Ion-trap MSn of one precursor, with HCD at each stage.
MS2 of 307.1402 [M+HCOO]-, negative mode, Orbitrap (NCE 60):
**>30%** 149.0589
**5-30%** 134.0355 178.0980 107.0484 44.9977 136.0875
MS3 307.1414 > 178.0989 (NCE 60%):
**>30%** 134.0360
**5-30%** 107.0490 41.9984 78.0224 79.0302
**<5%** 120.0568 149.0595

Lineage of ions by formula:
C14H19N4O4- -(C5H7NO3)-> C9H12N3O-
Formula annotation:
C13H18N4O2
Structure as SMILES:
CCN(C(C)=O)c1ccc(NC(=O)NC2CC2)cn1
